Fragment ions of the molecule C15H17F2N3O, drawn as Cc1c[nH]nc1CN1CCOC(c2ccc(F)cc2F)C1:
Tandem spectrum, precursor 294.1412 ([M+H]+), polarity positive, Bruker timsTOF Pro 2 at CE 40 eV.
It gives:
strong (>30%): 95.0607
medium (5-30%): 200.0886 182.0780 168.0624
weak (<5%): 156.0620 127.0354 141.0515 155.0544
